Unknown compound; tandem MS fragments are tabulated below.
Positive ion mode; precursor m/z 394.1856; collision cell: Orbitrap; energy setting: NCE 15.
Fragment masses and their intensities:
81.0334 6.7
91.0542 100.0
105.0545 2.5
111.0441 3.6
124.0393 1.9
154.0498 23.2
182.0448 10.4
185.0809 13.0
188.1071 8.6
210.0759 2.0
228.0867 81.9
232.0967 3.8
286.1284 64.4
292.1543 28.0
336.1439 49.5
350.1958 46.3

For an [M+H]+ ion, the uncharged species has mass 394.1856 - 1.0073 = 393.1783 Da.
Got 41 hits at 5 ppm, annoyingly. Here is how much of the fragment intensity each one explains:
C15H28ClN5O5 +1.1 ppm, 94%
C20H27NO7 -1.1 ppm, 100%
C14H28N5O6P +1.5 ppm, 97%
Fragments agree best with C20H27NO7, which has 8 rings plus double bonds and a -1.1 ppm error.
Top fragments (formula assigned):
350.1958 C19H28NO5+, loss of carbon dioxide (CO2)
336.1439 C17H22NO6+, loss of C3H6O
292.1543 C16H22NO4+, loss of C4H6O3
286.1284 C13H20NO6+, loss of C7H8O
228.0867 C10H14NO5+, loss of C10H14O2
154.0498 C7H8NO3+, loss of C13H20O4
91.0542 C7H7+, loss of C13H21NO7; benzyl/tropylium
Annotated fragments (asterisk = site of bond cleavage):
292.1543 *C1CC(NC(=O)OCc2ccccc2)C2OC(C)(C)OC12
286.1284 *C(=O)NC1CC(OCC(=O)OCC)C2OC(C)(C)OC12
91.0542 *Cc1ccccc1
Record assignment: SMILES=CCOC(=O)COC1CC(NC(=O)OCc2ccccc2)C2OC(C)(C)OC12; formula=C20H27NO7
